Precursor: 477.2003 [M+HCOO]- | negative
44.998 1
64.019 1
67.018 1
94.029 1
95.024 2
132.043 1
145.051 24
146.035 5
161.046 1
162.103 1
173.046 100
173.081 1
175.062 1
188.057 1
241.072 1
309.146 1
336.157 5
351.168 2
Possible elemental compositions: C29H30ClF (+0.2 ppm), C22H24N8O2 (-0.3 ppm), C16H29ClF4N6O (-1.5 ppm), C20H37N2O2PS2 (-3.0 ppm), C23H33N2O2PS (+4.8 ppm); 73 CHNOPSFCl formulas within 5 ppm
Assigned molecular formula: C22H24N8O2
Product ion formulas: 336.157 C17H18N7O-
Predicted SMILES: O=C(CCc1nnc2ccc(NCc3ccco3)nn12)N1CCN(c2ccccn2)CC1
Instrument: Orbitrap ID-X
Energy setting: NCE 60
